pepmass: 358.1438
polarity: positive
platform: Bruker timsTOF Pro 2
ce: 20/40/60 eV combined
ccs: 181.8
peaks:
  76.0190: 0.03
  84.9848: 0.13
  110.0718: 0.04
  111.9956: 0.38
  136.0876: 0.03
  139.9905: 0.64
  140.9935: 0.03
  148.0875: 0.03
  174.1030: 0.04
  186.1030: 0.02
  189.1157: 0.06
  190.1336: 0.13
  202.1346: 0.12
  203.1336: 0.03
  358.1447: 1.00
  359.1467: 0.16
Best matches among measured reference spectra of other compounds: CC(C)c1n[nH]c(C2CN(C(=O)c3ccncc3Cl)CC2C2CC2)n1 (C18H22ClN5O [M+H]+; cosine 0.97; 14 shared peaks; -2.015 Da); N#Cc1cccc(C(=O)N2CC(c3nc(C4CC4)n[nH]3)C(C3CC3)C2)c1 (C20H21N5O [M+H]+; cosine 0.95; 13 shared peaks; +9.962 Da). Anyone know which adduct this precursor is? [M+H]+. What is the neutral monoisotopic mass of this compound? 357.1356. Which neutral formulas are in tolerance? C21H21F2NS (+0.7 ppm), C11H19F4N7S (+1.8 ppm), C18H20ClN5O (+2.5 ppm), C11H25FN5O3PS (-9.7 ppm); 69 CHNOPSFCl formulas within 10 ppm. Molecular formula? C18H20ClN5O. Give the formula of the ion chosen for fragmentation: C18H21ClN5O+. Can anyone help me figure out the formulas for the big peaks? 202.1346 C12H16N3+; 190.1336 C11H16N3+; 174.1030 C10H12N3+; 139.9905 C6H3ClNO+; 111.9956 C5H3ClN+. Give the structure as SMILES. O=C(c1ccncc1Cl)N1CC(c2nc(C3CC3)n[nH]2)C(C2CC2)C1.
